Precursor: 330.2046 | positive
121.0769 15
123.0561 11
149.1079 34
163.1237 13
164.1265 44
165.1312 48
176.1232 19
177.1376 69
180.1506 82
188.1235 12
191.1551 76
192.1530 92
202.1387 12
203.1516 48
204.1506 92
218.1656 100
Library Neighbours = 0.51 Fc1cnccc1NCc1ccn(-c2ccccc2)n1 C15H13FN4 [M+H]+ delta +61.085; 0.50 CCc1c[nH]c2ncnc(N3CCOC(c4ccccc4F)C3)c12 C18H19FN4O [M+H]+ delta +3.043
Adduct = [M+H]+
Candidate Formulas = C16H23N7O (+2.8 ppm), C10H25F2N7O3 (-4.2 ppm), C12H29ClFN5O2 (-6.3 ppm); 23 CHNOPSFCl formulas within 10 ppm
Formula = C16H23N7O
Precursor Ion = C16H24N7O+
Fragments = 218.1656 C13H20N3+, 204.1506 C12H18N3+, 191.1551 C12H19N2+, 180.1506 C10H18N3+, 177.1376 C11H17N2+, 163.1237 C10H15N2+, 149.1079 C9H13N2+, 121.0769 C7H9N2+
Name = 1-{1-[2,6-bis(propan-2-yl)pyrimidin-4-yl]azetidin-3-yl}-1H-1,2,3-triazole-4-carboxamide
Smiles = CC(C)c1cc(N2CC(n3cc(C(N)=O)nn3)C2)nc(C(C)C)n1
Instrument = Bruker timsTOF Pro 2
Collision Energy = 40 eV
Ccs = 191.8
